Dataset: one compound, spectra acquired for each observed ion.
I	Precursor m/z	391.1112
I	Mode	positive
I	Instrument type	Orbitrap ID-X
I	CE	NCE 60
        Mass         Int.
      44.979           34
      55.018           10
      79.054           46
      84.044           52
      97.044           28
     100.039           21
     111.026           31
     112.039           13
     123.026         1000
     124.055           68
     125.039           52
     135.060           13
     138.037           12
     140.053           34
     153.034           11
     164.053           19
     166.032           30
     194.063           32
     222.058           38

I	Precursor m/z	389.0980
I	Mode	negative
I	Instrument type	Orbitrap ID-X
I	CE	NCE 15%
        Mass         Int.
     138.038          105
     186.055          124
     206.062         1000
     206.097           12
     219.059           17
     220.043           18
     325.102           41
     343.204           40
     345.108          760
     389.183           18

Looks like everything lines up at 390.1039 from 391.1112 as [M+H]+; 390.1053 from 389.0980 as [M-H]- neutral.
What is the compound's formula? C19H19FN2O4S
Label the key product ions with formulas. from the [M-H]- precursor, 345.108 C18H18FN2O2S-; 325.102 C18H17N2O2S-; 186.055 C11H8NO2-; 138.038 C7H8NS-
Give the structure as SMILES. O=C(CCC(=O)N1CCc2sccc2C1)NC(C(=O)O)c1ccccc1F
